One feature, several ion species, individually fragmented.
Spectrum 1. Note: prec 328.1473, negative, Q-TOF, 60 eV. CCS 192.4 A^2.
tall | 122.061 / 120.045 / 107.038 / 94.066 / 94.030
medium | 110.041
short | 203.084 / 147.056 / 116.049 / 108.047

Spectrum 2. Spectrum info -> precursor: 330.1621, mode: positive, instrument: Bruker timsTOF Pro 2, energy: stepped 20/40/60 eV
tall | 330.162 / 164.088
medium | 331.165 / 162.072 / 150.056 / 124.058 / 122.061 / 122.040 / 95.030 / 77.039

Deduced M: 329.1546 from 328.1473 as [M-H]-; 329.1548 from 330.1621 as [M+H]+.
Formula	C18H20FN3O2
Fragments	from the [M+H]+ precursor, 164.088 C10H11FN+, 162.072 C10H9FN+, 150.056 C8H8NO2+, 122.061 C7H8NO+, 122.040 C7H5FN+
Name	6-ethyl-N-[1-(2-fluorophenyl)pyrrolidin-3-yl]-2-oxo-1,2-dihydropyridine-4-carboxamide
Smiles	CCc1cc(C(=O)NC2CCN(c3ccccc3F)C2)cc(=O)[nH]1
